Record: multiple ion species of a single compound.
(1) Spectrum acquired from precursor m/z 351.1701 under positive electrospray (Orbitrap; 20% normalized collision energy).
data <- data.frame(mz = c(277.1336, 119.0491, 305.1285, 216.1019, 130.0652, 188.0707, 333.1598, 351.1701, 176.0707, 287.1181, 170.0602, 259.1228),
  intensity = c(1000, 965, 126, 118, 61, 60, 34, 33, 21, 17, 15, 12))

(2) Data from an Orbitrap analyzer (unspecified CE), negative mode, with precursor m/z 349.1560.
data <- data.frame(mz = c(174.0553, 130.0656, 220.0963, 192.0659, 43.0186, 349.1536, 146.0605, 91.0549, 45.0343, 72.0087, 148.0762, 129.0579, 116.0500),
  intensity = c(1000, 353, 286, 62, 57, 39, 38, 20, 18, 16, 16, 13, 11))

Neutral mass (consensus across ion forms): 350.1628 from 351.1701 as [M+H]+; 350.1633 from 349.1560 as [M-H]-
- what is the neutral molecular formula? C21H22N2O3
- Which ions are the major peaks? from the [M+H]+ precursor, 305.1285 C19H17N2O2+, 277.1336 C18H17N2O+, 216.1019 C13H14NO2+, 130.0652 C9H8N+, 119.0491 C8H7O+
- What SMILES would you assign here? CCOC(=O)C(Cc1c[nH]c2ccccc12)NC(=O)c1ccc(C)cc1
